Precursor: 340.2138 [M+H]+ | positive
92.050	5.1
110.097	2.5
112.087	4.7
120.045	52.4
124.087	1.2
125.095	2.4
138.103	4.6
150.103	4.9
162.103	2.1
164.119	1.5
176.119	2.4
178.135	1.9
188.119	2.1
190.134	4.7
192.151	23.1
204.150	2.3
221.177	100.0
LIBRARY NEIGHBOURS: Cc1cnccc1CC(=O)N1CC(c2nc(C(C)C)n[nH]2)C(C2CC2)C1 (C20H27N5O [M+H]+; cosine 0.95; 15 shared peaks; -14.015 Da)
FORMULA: C19H25N5O
SMILES: CC(C)c1n[nH]c(C2CN(C(=O)Cc3ccncc3)CC2C2CC2)n1
NAME: 1-[(3R,4R)-3-cyclopropyl-4-[3-(propan-2-yl)-1H-1,2,4-triazol-5-yl]pyrrolidin-1-yl]-2-(pyridin-4-yl)ethan-1-one
INSTRUMENT: Bruker timsTOF Pro 2
COLLISION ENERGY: 20/40/60 eV combined
CCS: 198.0
